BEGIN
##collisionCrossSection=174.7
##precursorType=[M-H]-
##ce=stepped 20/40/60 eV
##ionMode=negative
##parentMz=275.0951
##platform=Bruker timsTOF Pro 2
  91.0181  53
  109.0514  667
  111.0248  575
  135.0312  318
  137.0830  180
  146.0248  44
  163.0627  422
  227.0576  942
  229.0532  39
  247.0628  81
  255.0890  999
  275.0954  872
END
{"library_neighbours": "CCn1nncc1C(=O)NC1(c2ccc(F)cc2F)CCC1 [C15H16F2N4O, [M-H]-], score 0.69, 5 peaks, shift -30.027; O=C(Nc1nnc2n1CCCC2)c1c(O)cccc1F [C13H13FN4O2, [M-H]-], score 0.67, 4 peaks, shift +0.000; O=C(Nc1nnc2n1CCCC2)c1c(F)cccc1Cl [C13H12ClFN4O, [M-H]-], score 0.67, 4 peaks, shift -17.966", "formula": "C13H13FN4O2", "neutral_losses": "FH (hydrogen fluoride) to 255.0890", "smiles": "O=C(Nc1n[nH]c(C2CCC2)n1)c1ccc(O)cc1F"}
